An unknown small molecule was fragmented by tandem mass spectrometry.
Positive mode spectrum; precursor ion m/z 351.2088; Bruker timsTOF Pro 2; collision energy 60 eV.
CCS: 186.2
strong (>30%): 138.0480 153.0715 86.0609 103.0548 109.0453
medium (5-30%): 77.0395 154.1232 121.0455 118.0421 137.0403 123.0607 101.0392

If [M+H]+ is correct, the neutral compound is 351.2088 - 1.0073 = 350.2015 Da.
Within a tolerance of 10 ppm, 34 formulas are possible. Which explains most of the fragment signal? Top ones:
C19H27FN2O3 +2.7 ppm, 100%
C12H24F2N8O2 +7.1 ppm, 79%
C14H25F3N6O -7.6 ppm, 79%
Consensus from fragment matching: C19H27FN2O3 (+2.7 ppm error, RDBE 7).
Assigned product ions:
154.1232 C9H16NO+, loss of C10H12FNO2
153.0715 C9H10FO+, loss of C10H18N2O2
138.0480 C8H7FO+, loss of C11H21N2O2
137.0403 C8H6FO+, loss of C11H22N2O2
123.0607 C8H8F+, loss of C11H20N2O3
121.0455 C8H6F+, loss of C11H22N2O3
109.0453 C7H6F+, loss of C12H22N2O3; fluorobenzyl
86.0609 C4H8NO+, loss of C15H20FNO2
Fragment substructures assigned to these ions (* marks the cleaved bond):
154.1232 *C1COCCN1C1CCCC1
153.0715 *C(C)c1ccc(OC)c(F)c1
123.0607 *c1ccc(C(*)C)cc1F
121.0455 *c1ccc(C(*)C)cc1F
These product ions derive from COc1ccc(C(C)NC(=O)C2COCCN2C2CCCC2)cc1F, molecular formula C19H27FN2O3.
